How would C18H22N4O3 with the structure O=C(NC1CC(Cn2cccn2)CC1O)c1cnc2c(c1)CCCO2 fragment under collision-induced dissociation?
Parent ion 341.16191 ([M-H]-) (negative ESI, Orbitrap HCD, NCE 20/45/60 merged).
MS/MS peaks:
strong (>30%): 67.02962 [C3H3N2-] 341.16188 [C18H21N4O3-]
medium (5-30%): 41.99806 [CNO-] 177.06635 [C9H9N2O2-]
weak (<5%): 83.04971 [C5H7O-] 134.06052 [C8H8NO-] 271.10846 339.14630
